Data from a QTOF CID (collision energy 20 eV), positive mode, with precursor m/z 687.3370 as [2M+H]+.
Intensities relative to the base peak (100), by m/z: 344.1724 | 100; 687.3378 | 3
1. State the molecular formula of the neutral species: C17H21N5O3
